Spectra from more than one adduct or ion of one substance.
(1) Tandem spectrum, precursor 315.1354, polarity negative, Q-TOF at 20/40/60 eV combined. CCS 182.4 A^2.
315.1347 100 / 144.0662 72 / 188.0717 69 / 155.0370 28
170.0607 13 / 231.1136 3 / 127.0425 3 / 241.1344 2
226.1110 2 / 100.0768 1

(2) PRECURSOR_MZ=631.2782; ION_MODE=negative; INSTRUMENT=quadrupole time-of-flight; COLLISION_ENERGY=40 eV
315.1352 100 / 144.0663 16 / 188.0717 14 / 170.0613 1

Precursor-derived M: 316.1427 from 315.1354 as [M-H]-, 316.1427 from 631.2782 as [2M-H]-.
Q: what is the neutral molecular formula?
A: C17H20N2O4
Q: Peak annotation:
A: from the [M-H]- precursor, 231.1136 C13H15N2O2-; 170.0607 C11H8NO-; 144.0662 C6H10NO3-; 127.0425 C9H5N-
Q: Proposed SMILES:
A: Cn1cc(CC(=O)N2CCOC(CC(=O)O)C2)c2ccccc21
